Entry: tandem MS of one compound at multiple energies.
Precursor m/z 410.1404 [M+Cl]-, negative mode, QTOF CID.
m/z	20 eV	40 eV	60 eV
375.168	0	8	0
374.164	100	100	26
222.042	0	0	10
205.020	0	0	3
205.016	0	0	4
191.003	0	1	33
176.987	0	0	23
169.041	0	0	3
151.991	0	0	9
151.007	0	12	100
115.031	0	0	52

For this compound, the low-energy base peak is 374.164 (C20H25ClN3O2-) and the high-energy base peak is 151.007 (C7H4ClN2-).
fragments	374.164 C20H25ClN3O2-; 176.987 C8H2ClN2O-; 151.007 C7H4ClN2-; 115.031 C7H3N2-
formula	C20H26ClN3O2
smiles	C1CC(OC2CCCC2)CCN1CCC(=O)Nc1ccc(C#N)c(Cl)c1
